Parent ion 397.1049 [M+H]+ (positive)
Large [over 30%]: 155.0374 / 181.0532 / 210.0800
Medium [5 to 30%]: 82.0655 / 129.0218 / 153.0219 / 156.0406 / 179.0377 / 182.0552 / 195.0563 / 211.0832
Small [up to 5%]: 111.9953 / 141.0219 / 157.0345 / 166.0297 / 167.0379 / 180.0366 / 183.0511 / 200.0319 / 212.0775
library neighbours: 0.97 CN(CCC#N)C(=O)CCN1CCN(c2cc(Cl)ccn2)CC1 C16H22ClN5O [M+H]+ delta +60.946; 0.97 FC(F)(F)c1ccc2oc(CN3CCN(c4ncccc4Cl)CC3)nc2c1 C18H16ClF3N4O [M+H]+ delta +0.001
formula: C18H16ClF3N4O
smiles: FC(F)(F)c1ccc2oc(CN3CCN(c4ccc(Cl)cn4)CC3)nc2c1
instrument: Bruker timsTOF Pro 2
collision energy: 40 eV
ccs: 190.4
